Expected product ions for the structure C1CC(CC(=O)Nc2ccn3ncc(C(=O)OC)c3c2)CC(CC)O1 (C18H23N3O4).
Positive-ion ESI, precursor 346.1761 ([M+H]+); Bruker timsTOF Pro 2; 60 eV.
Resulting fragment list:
**above 30% of base peak** 160.051
**5-30%** 132.057 / 153.011 / 158.036 / 125.016 / 133.063 / 163.050 / 177.054 / 105.045 / 67.054 / 127.012 / 155.009
**below 5%** 81.069 / 121.077 / 191.064 / 161.034
